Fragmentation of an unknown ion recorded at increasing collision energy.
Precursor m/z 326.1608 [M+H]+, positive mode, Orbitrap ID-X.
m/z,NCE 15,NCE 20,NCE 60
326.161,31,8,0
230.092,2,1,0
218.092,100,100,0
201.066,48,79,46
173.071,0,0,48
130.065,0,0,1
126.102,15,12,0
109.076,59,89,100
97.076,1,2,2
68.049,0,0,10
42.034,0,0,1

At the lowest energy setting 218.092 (C11H12N3O2+) is the base peak; at the highest, 109.076 (C6H9N2+) is.
Which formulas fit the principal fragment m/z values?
218.092 C11H12N3O2+, 201.066 C11H9N2O2+, 173.071 C10H9N2O+, 126.102 C6H12N3+, 109.076 C6H9N2+
Anyone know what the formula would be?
C17H19N5O2
Which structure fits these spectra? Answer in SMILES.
Cc1n[nH]c(C)c1CNC(=O)CCc1nc(=O)c2ccccc2[nH]1
